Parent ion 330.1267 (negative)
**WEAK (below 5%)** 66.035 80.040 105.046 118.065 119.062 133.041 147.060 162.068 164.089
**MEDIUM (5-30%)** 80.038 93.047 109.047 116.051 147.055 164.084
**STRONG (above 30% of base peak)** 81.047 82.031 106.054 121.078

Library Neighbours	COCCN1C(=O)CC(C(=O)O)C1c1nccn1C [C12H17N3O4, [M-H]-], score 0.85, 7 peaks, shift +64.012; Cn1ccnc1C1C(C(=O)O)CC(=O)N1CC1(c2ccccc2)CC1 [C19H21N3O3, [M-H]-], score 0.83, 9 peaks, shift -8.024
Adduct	[M-H]-
Formula	C17H18FN3O3
Fragments	147.055 C8H7N2O-, 118.065 C8H8N-, 109.047 C7H6F-, 106.054 C6H6N2-, 80.038 C4H4N2-
Name	1-[2-(2-fluorophenyl)ethyl]-2-(1-methyl-1H-imidazol-2-yl)-5-oxopyrrolidine-3-carboxylic acid
Smiles	Cn1ccnc1C1C(C(=O)O)CC(=O)N1CCc1ccccc1F
Instrument	Bruker timsTOF Pro 2
Collision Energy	40 eV
Ccs	174.2
